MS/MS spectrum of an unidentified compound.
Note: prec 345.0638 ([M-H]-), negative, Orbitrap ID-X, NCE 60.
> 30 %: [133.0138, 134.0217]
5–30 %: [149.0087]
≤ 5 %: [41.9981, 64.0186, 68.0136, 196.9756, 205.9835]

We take [M-H]-, so the intact neutral weighs 345.0638 + 1.0073 = 346.0711 Da.
54 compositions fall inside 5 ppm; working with C13H13F3N4O2S (-0.2 ppm; RDBE 8).
Annotated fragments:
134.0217 C5H3F3N-, loss of C8H9N3O2S
64.0186 C4H2N-, loss of C9H10F3N3O2S
Explained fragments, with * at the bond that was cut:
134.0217 *c1c[nH]c(C(F)(F)F)c1
64.0186 *c1c[nH]c(*)c1
Compound: O=S(=O)(Nc1cnc(CC2CC2)nc1)c1c[nH]c(C(F)(F)F)c1; Formula: C13H13F3N4O2S
